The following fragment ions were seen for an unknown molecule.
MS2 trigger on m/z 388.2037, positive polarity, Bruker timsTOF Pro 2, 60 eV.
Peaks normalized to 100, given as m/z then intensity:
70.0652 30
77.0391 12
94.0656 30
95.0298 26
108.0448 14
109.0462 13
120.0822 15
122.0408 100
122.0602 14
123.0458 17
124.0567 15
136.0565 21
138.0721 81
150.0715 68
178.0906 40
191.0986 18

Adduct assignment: [M+H]+. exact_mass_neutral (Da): 387.1958. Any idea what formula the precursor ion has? C21H27FN3O3+. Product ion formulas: 150.0715 C9H9FN+, 138.0721 C8H9FN+, 122.0408 C7H5FN+. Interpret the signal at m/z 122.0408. C7H5FN+. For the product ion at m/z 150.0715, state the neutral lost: C12H18N2O3. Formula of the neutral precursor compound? C21H26FN3O3. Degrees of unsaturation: 10. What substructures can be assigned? amide, alcohol, tertiary amine, aniline nitrogen, benzene ring, piperazine, aryl fluoride. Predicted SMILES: CC(=O)Nc1ccc(OCC(O)CN2CCN(c3ccc(F)cc3)CC2)cc1.
